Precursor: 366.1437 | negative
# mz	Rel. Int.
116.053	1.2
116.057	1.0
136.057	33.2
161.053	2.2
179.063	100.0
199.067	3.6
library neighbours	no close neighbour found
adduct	[M-H]-
neutral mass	367.1508
formula	C18H20F3N3O2
fragments	136.057 C8H7FN-
groups	amide; benzene ring; trifluoromethyl
smiles	FC(F)(F)Cn1c(C)cc(C(=O)NCc2ccc(NC(C)=O)cc2)c1C
instrument	Bruker timsTOF Pro 2
collision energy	40 eV
ccs	178.4
